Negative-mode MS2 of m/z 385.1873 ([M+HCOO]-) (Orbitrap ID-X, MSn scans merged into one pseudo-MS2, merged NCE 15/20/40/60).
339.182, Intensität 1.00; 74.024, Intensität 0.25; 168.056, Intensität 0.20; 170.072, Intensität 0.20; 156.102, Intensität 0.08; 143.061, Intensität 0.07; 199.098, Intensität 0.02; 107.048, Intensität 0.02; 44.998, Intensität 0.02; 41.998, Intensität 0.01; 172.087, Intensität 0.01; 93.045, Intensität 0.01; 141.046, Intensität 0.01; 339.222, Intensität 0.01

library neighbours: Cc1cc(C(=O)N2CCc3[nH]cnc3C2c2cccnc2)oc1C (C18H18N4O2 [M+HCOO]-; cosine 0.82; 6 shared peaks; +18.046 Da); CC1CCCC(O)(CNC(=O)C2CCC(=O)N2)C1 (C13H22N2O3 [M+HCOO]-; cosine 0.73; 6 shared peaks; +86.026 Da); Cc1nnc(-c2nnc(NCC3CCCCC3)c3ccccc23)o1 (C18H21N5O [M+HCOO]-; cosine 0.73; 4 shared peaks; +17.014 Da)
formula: C19H24N4O2
smiles: O=C(COC1CCCCC1)N1CCc2[nH]cnc2C1c1cccnc1
